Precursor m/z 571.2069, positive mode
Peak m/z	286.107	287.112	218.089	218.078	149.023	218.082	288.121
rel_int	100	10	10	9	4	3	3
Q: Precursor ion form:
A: [2M+H]+
Q: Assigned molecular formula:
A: C16H15NO4
Q: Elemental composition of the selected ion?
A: C32H31N2O8+
Q: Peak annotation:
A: 286.107 C16H16NO4+; 218.082 C12H12NO3+; 149.023 C8H5O3+
Q: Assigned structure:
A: O=C(O)c1ccc(C(=O)N2CCCC2c2ccco2)cc1
Q: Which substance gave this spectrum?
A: 4-[2-(furan-2-yl)pyrrolidine-1-carbonyl]benzoic acid
Q: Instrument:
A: Bruker timsTOF Pro 2
Q: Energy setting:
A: 20 eV
Q: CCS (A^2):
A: 227.6
